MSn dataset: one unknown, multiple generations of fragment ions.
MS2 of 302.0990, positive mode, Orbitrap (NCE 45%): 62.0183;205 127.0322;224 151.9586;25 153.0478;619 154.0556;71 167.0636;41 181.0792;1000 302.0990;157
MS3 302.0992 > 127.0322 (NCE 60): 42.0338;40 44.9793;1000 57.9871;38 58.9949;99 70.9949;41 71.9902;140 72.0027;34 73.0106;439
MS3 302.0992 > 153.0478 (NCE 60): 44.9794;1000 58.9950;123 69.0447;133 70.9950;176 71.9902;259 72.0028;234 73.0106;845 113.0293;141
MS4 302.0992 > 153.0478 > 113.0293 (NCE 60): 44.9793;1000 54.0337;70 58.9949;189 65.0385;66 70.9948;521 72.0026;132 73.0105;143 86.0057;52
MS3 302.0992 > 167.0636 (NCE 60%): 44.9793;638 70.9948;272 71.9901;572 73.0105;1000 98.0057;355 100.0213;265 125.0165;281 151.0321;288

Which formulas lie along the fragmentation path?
C12H20N3O2S2+ -(C7H13NO2S)-> C5H7N2S+
C12H20N3O2S2+ -(C5H11NO2S)-> C7H9N2S+ -(C2H2N)-> C5H7NS+
C12H20N3O2S2+ -(C4H9NO2S)-> C8H11N2S+
So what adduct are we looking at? [M+H]+. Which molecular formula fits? C12H19N3O2S2. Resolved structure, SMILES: Cc1cnc(N2CCCC(NS(=O)(=O)C3CC3)C2)s1.
